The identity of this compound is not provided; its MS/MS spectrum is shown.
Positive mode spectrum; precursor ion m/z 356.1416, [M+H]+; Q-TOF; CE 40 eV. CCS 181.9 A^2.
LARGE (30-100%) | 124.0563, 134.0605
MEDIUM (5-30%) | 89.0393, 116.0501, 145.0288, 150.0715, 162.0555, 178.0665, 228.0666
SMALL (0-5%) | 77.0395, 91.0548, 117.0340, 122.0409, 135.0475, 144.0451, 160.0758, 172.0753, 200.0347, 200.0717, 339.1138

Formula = C19H18FN3O3
Smiles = NC(=O)c1ccccc1CC(=O)NC1CCN(c2ccccc2F)C1=O
